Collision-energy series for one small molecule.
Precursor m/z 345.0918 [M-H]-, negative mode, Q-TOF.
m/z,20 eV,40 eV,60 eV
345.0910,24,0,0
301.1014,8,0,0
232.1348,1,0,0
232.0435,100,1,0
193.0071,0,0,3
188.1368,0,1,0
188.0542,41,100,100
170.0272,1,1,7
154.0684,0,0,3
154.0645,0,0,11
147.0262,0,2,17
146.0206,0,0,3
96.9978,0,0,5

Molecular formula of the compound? C17H18N2O4S. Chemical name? 4-[2-(2-phenylethyl)-1,3-thiazole-4-carbonyl]morpholine-3-carboxylic acid. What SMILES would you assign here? c1cccc(CCc2nc(C(=O)N3CCOCC3C(=O)O)cs2)c1.
